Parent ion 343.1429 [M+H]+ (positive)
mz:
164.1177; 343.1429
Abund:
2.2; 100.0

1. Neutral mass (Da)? 342.1360
2. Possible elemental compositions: C17H19ClN6 (-1.0 ppm), C22H18N2O2 (-3.5 ppm), C14H19FN4O5 (+4.9 ppm); 32 CHNOPSFCl formulas within 5 ppm
3. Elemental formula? C17H19ClN6
4. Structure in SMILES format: CCc1c(C)ncnc1N1CCN(c2ncc(C#N)cc2Cl)CC1
5. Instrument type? Orbitrap ID-X
6. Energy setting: NCE 20%
